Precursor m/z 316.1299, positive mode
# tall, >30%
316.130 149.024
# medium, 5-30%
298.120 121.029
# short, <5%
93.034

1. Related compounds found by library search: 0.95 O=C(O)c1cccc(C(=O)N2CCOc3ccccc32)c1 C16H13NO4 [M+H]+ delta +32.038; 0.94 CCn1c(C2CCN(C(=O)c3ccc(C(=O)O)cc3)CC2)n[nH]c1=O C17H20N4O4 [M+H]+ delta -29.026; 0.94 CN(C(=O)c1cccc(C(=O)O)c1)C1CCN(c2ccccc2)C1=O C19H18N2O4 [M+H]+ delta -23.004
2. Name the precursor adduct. [M+H]+
3. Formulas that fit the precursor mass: C10H23Cl2N5O2 (-0.8 ppm), C16H17N3O4 (+2.3 ppm), C10H19F2N3O6 (-5.0 ppm); 44 CHNOPSFCl formulas within 10 ppm
4. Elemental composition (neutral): C16H17N3O4
5. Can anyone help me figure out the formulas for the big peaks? 298.120 C16H16N3O3+; 149.024 C8H5O3+; 121.029 C7H5O2+
6. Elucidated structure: c1cc(C(=O)O)cc(C(=O)N2CCC(c3nc(C)no3)CC2)c1
7. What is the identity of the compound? 3-[4-(3-methyl-1,2,4-oxadiazol-5-yl)piperidine-1-carbonyl]benzoic acid
8. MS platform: Bruker timsTOF Pro 2
9. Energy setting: stepped 20/40/60 eV
10. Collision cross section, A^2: 178.2
